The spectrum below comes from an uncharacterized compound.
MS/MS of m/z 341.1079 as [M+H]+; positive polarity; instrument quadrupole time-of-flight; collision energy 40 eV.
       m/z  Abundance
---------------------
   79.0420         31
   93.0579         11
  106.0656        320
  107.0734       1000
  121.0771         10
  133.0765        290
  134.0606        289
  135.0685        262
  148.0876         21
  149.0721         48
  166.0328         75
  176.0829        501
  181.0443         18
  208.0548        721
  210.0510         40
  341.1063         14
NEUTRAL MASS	340.0994
FORMULA	C17H16N4O2S
GROUPS	amide; methoxy; benzene ring; pyridine
SMILES	CCc1cnccc1C(=O)Nc1nc(-c2ccc(OC)cc2)ns1
NAME	3-ethyl-N-[3-(4-methoxyphenyl)-1,2,4-thiadiazol-5-yl]pyridine-4-carboxamide
